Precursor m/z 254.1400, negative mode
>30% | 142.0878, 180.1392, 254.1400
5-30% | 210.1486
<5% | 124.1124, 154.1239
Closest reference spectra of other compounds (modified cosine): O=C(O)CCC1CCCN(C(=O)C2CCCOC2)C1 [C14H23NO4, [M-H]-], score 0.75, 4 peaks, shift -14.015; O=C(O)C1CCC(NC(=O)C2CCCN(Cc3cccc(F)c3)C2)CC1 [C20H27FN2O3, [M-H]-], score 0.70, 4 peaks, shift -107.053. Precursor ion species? [M-H]-. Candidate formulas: C13H21NO4 (+0.9 ppm), C8H22ClN5O2 (+4.2 ppm), C14H17N5 (-4.4 ppm), C7H22N5O3P (+4.9 ppm), C14H22FNS (+6.2 ppm); 8 CHNOPSFCl formulas within 10 ppm. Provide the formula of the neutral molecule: C13H21NO4. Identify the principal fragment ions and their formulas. 210.1486 C12H20NO2-, 180.1392 C11H18NO-, 142.0878 C7H12NO2-. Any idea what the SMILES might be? CC1CCCN(C(=O)C2CCCOC2)C1C(=O)O. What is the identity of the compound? 3-methyl-1-(oxane-3-carbonyl)piperidine-2-carboxylic acid. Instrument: Bruker timsTOF Pro 2. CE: stepped 20/40/60 eV. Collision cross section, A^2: 162.2.
